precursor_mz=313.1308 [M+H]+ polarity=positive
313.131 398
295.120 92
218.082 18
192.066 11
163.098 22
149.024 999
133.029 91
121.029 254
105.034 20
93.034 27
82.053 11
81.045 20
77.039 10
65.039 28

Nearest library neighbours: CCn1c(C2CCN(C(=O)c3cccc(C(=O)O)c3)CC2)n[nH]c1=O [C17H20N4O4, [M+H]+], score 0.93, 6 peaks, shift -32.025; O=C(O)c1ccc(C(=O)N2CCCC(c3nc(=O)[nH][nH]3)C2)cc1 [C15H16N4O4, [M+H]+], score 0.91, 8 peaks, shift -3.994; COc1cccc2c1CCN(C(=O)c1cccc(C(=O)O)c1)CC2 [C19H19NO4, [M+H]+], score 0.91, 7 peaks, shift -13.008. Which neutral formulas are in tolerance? C13H23ClF2N2S (-1.1 ppm), C10H18F2N4O5 (-3.2 ppm), C16H16N4O3 (+4.1 ppm), C16H19ClF2N2 (+9.7 ppm); 41 CHNOPSFCl formulas within 10 ppm. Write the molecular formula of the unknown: C16H16N4O3. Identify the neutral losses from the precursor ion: H2O (water) to 295.120. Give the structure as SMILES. c1nccnc1N1CCN(C(=O)c2cccc(C(=O)O)c2)CC1. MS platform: Bruker timsTOF Pro 2. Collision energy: stepped 20/40/60 eV. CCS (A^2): 165.8.
